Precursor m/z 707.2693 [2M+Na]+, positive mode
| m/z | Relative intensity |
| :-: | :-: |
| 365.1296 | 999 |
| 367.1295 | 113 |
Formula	C19H22N2O2S
Fragments	365.1296 C19H22N2NaO2S+
Instrument	Bruker timsTOF Pro 2
Collision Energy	40 eV
Ccs	255.3
